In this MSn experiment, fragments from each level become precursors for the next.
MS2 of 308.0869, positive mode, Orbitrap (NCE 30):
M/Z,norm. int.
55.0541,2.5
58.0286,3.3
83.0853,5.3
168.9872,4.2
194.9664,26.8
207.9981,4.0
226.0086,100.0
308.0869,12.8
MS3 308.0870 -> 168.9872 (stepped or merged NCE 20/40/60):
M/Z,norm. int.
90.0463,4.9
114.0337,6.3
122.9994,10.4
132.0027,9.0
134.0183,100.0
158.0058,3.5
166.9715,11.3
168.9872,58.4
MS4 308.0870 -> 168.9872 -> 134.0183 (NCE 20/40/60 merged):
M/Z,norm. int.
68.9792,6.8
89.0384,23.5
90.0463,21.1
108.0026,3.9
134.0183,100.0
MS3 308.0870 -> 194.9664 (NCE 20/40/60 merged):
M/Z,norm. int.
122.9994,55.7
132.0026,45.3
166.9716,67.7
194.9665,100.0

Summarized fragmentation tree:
C16H19ClNOS+ -(C8H13NO)-> C8H6ClS+ -(Cl)-> C8H6S+
C16H19ClNOS+ -(C7H15N)-> C9H4ClOS+
Adduct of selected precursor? [M+H]+
So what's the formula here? C16H18ClNOS
What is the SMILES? CN(C(=O)c1sc2ccccc2c1Cl)C1CCCCC1
